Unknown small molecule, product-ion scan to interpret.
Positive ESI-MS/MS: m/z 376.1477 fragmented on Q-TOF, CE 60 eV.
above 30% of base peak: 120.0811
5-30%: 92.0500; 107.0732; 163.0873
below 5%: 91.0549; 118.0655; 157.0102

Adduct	[M+H]+
Formula	C19H19F2N3O3
Smiles	Cc1cccnc1CCNC(=O)N1CC2Oc3c(F)ccc(F)c3OC2C1
